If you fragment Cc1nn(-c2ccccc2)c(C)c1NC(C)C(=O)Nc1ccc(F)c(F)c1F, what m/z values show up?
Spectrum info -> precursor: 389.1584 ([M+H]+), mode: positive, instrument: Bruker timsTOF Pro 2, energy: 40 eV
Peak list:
Strong (>30%):
214.135, 187.111, 118.066
Medium (5-30%):
197.108 [C13H13N2+], 186.103, 170.085, 146.084, 145.077
